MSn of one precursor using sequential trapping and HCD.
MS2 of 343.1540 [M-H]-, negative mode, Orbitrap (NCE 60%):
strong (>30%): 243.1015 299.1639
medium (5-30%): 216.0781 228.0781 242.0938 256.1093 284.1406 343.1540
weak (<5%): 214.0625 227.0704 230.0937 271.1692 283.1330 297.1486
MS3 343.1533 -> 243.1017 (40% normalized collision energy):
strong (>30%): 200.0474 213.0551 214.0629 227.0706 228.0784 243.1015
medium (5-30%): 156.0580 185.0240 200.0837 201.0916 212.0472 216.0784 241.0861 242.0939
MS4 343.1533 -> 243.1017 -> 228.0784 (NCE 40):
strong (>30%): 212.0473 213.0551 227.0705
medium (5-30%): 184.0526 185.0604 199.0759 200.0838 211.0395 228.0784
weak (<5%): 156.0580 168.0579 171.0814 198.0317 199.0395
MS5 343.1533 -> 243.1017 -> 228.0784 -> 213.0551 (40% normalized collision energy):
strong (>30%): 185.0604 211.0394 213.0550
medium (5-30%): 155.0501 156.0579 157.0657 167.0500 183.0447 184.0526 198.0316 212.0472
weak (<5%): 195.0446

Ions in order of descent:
C20H23O5- -(C5H8O2)-> C15H15O3- -(CH3)-> C14H12O3- -(CH3)-> C13H9O3-
Q: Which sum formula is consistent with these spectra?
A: C20H24O5
Q: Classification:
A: Prenol lipids / Terpene lactones
Q: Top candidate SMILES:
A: CC(C)c1cc2c(c(O)c1O)C13CCCC(C)(C)C1C(OC3=O)C2=O
Q: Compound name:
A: Galdosol
Q: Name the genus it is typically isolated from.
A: Salvia
